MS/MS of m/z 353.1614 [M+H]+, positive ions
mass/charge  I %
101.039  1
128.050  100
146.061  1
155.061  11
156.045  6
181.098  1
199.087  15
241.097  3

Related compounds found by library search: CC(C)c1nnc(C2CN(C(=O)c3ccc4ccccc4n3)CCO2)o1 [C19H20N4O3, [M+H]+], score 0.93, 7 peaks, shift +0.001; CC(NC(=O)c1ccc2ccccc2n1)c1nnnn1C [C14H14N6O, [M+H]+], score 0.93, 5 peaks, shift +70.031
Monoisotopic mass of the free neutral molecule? 352.1535
Which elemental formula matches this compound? C19H20N4O3
Which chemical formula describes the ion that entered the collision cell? C19H21N4O3+
Annotate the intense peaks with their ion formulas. 199.087 C12H11N2O+; 155.061 C10H7N2+; 128.050 C9H6N+
Give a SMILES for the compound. CC(C)c1nnc(C2CN(C(=O)c3nccc4ccccc34)CCO2)o1
Instrument: Bruker timsTOF Pro 2
Collision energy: 40 eV
CCS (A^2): 183.0
